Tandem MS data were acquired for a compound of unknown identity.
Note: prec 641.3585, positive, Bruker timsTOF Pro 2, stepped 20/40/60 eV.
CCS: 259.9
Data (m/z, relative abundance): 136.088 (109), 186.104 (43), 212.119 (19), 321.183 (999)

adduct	[2M+H]+
formula	C18H20N6
smiles	Cc1ccnc(N2CCn3c(CCc4ccccc4)nnc3C2)n1
